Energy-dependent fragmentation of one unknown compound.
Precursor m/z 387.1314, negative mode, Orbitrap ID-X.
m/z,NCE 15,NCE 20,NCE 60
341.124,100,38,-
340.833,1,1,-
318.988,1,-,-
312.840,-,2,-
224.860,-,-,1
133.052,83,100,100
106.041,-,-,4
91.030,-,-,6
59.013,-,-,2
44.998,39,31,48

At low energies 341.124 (C17H17N4O4-) dominates the spectrum; 133.052 (C6H5N4-) does so at high energies.
In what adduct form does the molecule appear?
[M+HCOO]-
Key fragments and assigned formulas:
341.124 C17H17N4O4-; 133.052 C6H5N4-
So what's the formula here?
C17H18N4O4
To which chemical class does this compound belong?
Nucleosides, nucleotides, and analogues > Pyrrolopyrimidine nucleosides and nucleotides
Give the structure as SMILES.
c1cccc(C(O)C2OC(n3ccc4c(N)ncnc43)C(O)C2O)c1
